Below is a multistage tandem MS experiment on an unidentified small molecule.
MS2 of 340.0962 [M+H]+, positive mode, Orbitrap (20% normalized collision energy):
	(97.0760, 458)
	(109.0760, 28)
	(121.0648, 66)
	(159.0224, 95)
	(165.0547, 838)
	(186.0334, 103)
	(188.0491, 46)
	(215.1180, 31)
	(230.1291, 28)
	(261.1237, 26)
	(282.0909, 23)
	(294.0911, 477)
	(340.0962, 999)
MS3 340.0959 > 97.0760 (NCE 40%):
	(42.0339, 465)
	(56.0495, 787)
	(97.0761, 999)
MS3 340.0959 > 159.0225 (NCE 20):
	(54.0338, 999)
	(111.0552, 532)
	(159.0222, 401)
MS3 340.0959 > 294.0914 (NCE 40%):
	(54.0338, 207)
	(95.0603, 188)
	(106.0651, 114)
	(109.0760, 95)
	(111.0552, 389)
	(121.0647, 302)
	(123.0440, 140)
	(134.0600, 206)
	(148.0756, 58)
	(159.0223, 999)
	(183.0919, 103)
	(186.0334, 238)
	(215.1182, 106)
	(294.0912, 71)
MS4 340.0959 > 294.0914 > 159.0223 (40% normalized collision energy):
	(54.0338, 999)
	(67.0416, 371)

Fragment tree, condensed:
C14H18N3O5S+ -(C9H9NO5S)-> C5H9N2+
C14H18N3O5S+ -(C9H11NO3)-> C5H7N2O2S+
C14H18N3O5S+ -(CH2O2)-> C13H16N3O3S+ -(C8H9NO)-> C5H7N2O2S+
FORMULA	C14H17N3O5S
SMILES	c1c(CNS(=O)(=O)c2c(C)cnn2C)cccc1OCC(=O)O
